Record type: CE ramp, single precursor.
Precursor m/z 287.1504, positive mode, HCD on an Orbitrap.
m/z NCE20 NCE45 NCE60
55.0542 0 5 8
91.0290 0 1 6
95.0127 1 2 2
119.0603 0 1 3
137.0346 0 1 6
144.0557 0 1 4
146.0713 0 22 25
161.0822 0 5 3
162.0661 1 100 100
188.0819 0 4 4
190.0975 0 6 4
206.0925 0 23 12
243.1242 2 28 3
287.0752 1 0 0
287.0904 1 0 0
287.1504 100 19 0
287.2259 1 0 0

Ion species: [M+H]+. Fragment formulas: 243.1242 C13H15N4O+; 146.0713 C8H8N3+. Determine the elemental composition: C15H18N4O2. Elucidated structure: CC1(c2nc(-c3ccnc(N4CCOCC4)c3)no2)CC1.
